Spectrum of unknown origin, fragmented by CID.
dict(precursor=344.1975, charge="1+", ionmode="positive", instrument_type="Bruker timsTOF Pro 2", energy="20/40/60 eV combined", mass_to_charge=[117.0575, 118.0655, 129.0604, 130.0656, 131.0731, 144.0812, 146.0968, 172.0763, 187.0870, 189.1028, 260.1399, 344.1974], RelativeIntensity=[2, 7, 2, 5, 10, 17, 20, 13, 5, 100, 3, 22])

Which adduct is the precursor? [M+H]+. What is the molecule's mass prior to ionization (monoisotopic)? 343.1896. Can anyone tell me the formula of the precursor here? C19H26N3O3+. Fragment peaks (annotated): 189.1028 C11H13N2O+, 187.0870 C11H11N2O+, 172.0763 C11H10NO+, 146.0968 C10H12N+, 144.0812 C10H10N+, 131.0731 C9H9N+, 130.0656 C9H8N+, 118.0655 C8H8N+. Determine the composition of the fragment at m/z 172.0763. C11H10NO+. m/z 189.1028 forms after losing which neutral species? C8H13NO2. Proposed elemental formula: C19H25N3O3. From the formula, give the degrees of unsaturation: 9. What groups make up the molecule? amide; aniline nitrogen; benzene ring; morpholine. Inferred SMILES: NC(=O)c1cccc2c1CCCN2CC(=O)N1CCOCC1C1CC1.
